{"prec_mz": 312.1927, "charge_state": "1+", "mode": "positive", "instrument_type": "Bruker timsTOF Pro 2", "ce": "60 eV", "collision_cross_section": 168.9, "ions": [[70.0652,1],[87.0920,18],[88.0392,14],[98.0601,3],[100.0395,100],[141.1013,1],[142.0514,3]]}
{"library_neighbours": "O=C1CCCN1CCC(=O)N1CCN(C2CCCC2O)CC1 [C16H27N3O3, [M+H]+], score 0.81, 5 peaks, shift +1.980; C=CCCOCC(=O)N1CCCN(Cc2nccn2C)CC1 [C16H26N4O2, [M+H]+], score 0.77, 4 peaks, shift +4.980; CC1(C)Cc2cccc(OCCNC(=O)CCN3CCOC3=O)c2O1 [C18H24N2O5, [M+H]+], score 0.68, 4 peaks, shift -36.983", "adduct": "[M+H]+", "formula": "C15H25N3O4", "smiles": "CC(C)(C)C(=O)N1CCN(C(=O)CCN2CCOC2=O)CC1", "name": "3-{3-[4-(2,2-dimethylpropanoyl)piperazin-1-yl]-3-oxopropyl}-1,3-oxazolidin-2-one"}
